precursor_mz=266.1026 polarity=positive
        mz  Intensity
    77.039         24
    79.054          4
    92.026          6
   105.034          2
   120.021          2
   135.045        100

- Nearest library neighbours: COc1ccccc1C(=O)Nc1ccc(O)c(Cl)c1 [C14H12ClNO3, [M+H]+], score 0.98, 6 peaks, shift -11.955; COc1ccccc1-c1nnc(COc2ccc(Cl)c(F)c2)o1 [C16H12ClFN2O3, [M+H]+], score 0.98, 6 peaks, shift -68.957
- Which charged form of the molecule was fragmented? [M+H]+
- Monoisotopic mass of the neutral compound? 265.0950
- Composition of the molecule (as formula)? C13H15NO5
- Peak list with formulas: 135.045 C8H7O2+, 92.026 C6H4O+, 77.039 C6H5+
- Report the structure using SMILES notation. COc1ccccc1C(=O)NC1CCOC1C(=O)O
- Which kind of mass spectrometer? Bruker timsTOF Pro 2
- Which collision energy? 40 eV
- CCS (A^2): 155.2
